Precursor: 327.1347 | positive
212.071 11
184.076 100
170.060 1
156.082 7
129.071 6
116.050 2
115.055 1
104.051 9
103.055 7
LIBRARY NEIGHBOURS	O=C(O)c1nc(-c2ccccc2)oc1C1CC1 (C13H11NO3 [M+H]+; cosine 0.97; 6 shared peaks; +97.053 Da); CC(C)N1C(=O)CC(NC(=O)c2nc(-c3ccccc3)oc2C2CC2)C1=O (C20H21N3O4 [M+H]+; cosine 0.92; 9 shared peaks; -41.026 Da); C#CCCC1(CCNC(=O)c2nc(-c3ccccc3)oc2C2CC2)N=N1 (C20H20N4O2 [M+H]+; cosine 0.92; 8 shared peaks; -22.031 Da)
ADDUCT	[M+H]+
FORMULA	C18H18N2O4
GROUPS	carboxylic acid; amide; benzene ring; pyrrolidine
SMILES	O=C(O)C1CCCN1C(=O)c1nc(-c2ccccc2)oc1C1CC1
INSTRUMENT	Bruker timsTOF Pro 2
COLLISION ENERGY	40 eV
CCS	177.7
